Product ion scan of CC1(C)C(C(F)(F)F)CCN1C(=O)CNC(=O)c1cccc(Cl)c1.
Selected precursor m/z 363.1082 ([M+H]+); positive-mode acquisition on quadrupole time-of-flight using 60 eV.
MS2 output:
74.0152: I = 2 (C6H2+)
75.0230: I = 7 (C6H3+)
91.0543: I = 3
109.0450: I = 5
111.0000: I = 77
111.0611: I = 7
128.0876: I = 26 (C7H11FN+)
131.0673: I = 3 (C7H9F2+)
138.9952: I = 100
148.0938: I = 4 (C7H12F2N+)
168.1002: I = 4 (C7H13F3N+)
Ion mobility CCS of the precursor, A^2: 182.5
